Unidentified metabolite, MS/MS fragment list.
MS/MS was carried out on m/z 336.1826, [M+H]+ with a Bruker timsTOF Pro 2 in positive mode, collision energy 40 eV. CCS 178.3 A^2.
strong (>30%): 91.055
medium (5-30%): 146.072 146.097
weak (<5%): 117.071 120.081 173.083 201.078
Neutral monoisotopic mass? 335.1746
For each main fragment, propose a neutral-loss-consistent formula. 146.097 C10H12N+, 146.072 C8H8N3+, 91.055 C7H7+
Any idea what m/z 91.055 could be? C7H7+
Precursor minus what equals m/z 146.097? C9H10N4O
Any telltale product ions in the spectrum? 91.055 = benzyl/tropylium
Molecular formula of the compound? C19H21N5O
rdbe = 12
Canonical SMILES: N#Cc1cccnc1NCCNC(=O)C1CCN1Cc1ccccc1
What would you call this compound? 1-benzyl-N-{2-[(3-cyanopyridin-2-yl)amino]ethyl}azetidine-2-carboxamide
